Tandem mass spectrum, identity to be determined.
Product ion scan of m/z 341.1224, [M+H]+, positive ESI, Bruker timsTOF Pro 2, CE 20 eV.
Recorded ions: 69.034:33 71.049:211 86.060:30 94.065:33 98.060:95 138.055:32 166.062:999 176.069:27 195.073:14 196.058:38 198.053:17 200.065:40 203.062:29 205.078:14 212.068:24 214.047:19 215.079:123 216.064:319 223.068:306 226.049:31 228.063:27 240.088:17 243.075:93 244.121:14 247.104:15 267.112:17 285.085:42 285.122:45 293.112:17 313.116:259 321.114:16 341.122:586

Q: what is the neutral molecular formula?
C15H15F3N4O2
Proposed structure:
C1(n2cc(C(=O)Nc3cc(C(F)(F)F)ccc3C)nn2)CCOC1
